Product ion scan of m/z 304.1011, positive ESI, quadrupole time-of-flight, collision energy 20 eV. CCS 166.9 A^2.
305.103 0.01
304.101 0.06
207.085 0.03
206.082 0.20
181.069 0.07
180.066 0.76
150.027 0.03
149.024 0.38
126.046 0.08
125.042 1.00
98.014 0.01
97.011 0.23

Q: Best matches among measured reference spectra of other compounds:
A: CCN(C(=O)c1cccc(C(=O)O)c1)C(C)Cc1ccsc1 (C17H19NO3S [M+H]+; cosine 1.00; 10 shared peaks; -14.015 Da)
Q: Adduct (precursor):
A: [M+H]+
Q: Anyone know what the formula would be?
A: C16H17NO3S
Q: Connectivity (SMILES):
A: CC(Cc1ccsc1)N(C)C(=O)c1cccc(C(=O)O)c1
